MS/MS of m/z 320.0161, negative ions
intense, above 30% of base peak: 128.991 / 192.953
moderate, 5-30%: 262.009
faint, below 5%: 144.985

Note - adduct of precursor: [M-H]-
Molecular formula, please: C12H13ClFNO4S
For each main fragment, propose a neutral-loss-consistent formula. 262.009 C10H10ClFNO2S-; 192.953 C6H3ClFO2S-; 128.991 C6H3ClF-
Please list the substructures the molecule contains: carboxylic acid; sulfonamide; benzene ring; aryl fluoride; aryl chloride
Any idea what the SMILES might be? O=C(O)CN(CC1CC1)S(=O)(=O)c1ccc(F)c(Cl)c1
What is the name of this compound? 2-[N-(cyclopropylmethyl)-3-chloro-4-fluorobenzenesulfonamido]acetic acid
Instrument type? Bruker timsTOF Pro 2
Energy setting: 40 eV
CCS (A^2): 166.8
